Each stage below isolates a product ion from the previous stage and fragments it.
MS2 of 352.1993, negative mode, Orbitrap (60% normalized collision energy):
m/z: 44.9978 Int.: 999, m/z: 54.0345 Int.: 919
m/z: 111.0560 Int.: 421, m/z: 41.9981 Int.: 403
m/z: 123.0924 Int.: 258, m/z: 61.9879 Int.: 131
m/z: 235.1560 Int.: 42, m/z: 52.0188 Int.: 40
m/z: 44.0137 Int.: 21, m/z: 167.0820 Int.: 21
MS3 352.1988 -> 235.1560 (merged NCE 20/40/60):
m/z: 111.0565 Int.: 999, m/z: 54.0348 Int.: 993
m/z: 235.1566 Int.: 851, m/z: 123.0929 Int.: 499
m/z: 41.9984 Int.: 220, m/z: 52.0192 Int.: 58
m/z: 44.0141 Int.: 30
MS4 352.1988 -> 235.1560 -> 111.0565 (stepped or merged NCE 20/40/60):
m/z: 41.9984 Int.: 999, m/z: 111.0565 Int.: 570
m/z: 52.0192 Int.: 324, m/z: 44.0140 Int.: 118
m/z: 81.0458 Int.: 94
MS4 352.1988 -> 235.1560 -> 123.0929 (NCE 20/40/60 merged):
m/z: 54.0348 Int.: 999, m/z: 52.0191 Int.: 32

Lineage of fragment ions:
C16H26N5O4- -(C4H7NO3)-> C12H19N4O- -(C7H12N2)-> C5H7N2O-
C16H26N5O4- -(C4H7NO3)-> C12H19N4O- -(C5H8N2O)-> C7H11N2-
ADDUCT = [M+HCOO]-
FORMULA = C15H25N5O2
SMILES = CCNC(=O)N1CCC(NC(=O)c2cc(C(C)C)nn2C)C1
